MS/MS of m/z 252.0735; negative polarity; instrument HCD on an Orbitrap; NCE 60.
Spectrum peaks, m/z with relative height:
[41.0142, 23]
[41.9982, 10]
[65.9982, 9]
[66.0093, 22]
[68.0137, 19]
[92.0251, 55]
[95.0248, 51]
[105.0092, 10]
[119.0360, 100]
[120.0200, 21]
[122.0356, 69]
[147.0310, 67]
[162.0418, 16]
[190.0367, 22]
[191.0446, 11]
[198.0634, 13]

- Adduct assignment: [M-H]-
- What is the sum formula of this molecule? C9H11N5O4
- What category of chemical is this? Organoheterocyclic compounds > Pteridines and derivatives > Pterins and derivatives
- Annotated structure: C(O)C(O)C(O)c1cnc2[nH]c(N)nc(=O)c2n1
- State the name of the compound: neopterin
